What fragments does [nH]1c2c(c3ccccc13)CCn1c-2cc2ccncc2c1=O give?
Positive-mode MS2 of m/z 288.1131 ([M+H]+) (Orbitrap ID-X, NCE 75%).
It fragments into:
MEDIUM (5–30 %): m/z 262.097, 245.095, 219.092, 218.084, 145.039, 143.047, 115.054, 92.049, 80.049, 78.033
TALL (> 30 %): m/z 288.113, 286.098, 273.090, 272.082, 244.087, 117.044
